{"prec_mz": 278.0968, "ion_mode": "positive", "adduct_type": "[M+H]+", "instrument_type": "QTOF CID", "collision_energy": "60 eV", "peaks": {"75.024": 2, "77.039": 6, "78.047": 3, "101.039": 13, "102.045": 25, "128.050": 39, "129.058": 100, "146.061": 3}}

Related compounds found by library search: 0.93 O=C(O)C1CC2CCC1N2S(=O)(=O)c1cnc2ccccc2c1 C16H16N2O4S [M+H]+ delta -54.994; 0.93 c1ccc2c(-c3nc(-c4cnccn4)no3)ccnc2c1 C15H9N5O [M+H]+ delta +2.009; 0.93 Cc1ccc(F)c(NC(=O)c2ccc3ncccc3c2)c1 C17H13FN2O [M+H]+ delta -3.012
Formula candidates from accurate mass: C9H18ClF2NO4 (+1.0 ppm), C13H15N3O2S (+3.7 ppm), C7H18Cl2FN5O (+8.2 ppm), C6H18ClFN5O2P (+8.9 ppm), C8H13F2N7S (-9.4 ppm); 32 CHNOPSFCl formulas within 10 ppm
Which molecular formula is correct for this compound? C13H15N3O2S
Identify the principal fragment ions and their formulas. 129.058 C9H7N+, 128.050 C9H6N+, 77.039 C6H5+
Substructure-indicative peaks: 77.039 = phenyl
Give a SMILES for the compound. NC1CCN(S(=O)(=O)c2cccc3ncccc23)C1
